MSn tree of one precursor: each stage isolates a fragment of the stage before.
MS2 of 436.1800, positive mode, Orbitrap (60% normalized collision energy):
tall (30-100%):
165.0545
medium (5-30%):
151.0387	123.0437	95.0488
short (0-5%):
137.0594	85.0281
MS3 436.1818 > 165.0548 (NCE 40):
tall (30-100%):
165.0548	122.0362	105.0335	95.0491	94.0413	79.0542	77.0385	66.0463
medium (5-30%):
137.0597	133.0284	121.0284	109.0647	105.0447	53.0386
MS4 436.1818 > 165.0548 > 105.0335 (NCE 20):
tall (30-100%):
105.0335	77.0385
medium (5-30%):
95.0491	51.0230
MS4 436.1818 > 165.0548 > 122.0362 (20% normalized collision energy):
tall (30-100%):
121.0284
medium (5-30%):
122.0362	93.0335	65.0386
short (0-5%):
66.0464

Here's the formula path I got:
C18H30NO11+ -(C9H21NO8)-> C9H9O3+ -(C2H4O2)-> C7H5O+
C18H30NO11+ -(C9H21NO8)-> C9H9O3+ -(C2H3O)-> C7H6O2+
State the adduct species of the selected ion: [M+NH4]+
Elemental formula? C18H26O11
Any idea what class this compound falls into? Lipids and lipid-like molecules > Prenol lipids > Terpene glycosides
What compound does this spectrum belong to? oleoside dimethyl ester
SMILES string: OC1C(O)C(CO)OC(OC2OC=C(C(=O)OC)C(CC(=O)OC)C2=CC)C1O
Known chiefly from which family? Oleaceae
